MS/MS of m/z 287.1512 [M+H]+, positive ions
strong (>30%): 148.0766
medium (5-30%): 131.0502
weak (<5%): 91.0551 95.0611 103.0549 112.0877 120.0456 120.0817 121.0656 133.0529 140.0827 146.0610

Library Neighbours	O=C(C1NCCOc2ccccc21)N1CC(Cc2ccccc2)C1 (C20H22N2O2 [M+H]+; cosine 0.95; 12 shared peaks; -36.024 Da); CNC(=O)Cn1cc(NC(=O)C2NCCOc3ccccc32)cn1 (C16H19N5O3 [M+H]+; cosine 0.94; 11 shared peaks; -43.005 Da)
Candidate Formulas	C14H23ClN2O2 (-3.1 ppm), C15H18N4O2 (+3.3 ppm), C15H26OS2 (+4.9 ppm), C11H24ClFN2O3 (-7.1 ppm), C10H16F2N8 (-9.3 ppm); 22 CHNOPSFCl formulas within 10 ppm
Formula	C15H18N4O2
Fragments	148.0766 C9H10NO+, 131.0502 C9H7O+, 121.0656 C8H9O+, 120.0456 C7H6NO+, 95.0611 C5H7N2+, 91.0551 C7H7+
Rdbe	9
Groups	amide; secondary amine; benzene ring; pyrazole
Smiles	Cc1c(NC(=O)C2NCCOc3ccccc32)cnn1C
Instrument	Bruker timsTOF Pro 2
Collision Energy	40 eV
Ccs	170.7
